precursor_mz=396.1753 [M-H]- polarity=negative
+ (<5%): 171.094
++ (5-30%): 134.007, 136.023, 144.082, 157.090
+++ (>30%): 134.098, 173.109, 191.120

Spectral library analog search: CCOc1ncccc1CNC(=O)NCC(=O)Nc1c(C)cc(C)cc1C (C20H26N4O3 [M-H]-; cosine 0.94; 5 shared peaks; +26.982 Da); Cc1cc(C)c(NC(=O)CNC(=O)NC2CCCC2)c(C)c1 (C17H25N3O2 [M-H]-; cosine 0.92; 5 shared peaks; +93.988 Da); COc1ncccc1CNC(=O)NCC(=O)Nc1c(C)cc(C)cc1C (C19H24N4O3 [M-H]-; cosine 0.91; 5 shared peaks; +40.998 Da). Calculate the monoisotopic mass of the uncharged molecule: 397.1824. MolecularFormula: C22H27N3O2S. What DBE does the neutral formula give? 11. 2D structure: Cc1cc(C)c(NC(=O)CNC(=O)CN2CCCSc3ccccc32)c(C)c1. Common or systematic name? 2-(2,3,4,5-tetrahydro-1,5-benzothiazepin-5-yl)-N-{[(2,4,6-trimethylphenyl)carbamoyl]methyl}acetamide. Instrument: Bruker timsTOF Pro 2. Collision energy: 60 eV. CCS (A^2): 199.9.
